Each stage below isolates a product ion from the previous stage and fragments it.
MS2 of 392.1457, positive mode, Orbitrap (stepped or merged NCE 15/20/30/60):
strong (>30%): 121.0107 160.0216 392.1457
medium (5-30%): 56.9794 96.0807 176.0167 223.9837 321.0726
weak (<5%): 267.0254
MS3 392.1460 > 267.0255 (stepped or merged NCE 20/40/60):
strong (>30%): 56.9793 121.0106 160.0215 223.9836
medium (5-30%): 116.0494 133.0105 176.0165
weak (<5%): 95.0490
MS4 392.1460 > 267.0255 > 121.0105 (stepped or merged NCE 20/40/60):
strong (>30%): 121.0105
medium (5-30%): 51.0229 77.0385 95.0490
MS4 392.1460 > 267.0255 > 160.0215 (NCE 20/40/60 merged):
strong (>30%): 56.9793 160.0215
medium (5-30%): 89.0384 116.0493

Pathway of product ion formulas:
C19H26N3O2S2+ -(C8H15N)-> C11H11N2O2S2+ -(C2H5NO2S)-> C9H6NS+
What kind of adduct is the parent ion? [M+H]+
Neutral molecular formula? C19H25N3O2S2
Structure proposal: c1ccc(-c2ncc(S(=O)(=O)N3CCCC(N4CCCC4)CC3)s2)cc1
